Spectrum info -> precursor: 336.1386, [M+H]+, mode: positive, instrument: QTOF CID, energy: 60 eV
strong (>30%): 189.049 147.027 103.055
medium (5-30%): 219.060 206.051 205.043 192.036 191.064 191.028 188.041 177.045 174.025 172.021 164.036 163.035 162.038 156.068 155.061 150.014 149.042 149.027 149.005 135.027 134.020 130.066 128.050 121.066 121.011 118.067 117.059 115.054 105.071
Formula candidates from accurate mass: C16H21N3O3S (+2.9 ppm), C13H25ClF3NOS (+4.7 ppm), C11H22ClN7OS (+5.4 ppm), C15H20F3NO4 (-9.3 ppm); 58 CHNOPSFCl formulas within 10 ppm. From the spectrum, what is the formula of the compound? C16H21N3O3S. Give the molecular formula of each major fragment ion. 189.049 C10H9N2S+; 150.014 C6H4N3S+; 103.055 C8H7+. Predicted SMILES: CCNC(=O)Nc1nc(-c2ccc(OC)c(COCC)c2)cs1.
